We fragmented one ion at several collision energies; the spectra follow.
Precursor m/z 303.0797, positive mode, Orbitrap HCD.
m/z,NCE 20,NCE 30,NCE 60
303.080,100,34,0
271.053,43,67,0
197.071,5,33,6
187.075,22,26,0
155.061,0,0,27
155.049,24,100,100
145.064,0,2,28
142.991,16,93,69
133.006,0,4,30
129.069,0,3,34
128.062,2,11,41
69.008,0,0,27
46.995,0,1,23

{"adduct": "[M+H]+", "formula": "C15H14N2O3S", "smiles": "COC(=O)C1=C(C)N=C2SCC(=O)N2C1c1ccccc1"}
